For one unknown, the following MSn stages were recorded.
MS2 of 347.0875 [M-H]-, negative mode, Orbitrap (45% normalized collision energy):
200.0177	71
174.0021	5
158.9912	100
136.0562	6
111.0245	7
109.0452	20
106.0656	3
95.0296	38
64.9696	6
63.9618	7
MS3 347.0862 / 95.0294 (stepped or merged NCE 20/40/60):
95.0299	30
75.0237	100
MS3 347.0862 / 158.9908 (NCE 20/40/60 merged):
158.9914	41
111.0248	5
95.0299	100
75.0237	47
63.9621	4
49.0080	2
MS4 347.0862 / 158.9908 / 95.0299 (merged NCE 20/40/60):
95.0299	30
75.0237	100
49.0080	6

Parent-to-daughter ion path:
C17H16FN2O3S-, minus C11H12N2O3S gives C6H4F-
1. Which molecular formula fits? C17H17FN2O3S
2. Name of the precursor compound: 3-FLUORO-N-[1-(4-METHYLPHENYL)-2-OXOPYRROLIDIN-3-YL]BENZENE-1-SULFONAMIDE
3. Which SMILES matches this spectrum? c1cc(N2CCC(NS(=O)(=O)c3cccc(F)c3)C2=O)ccc1C
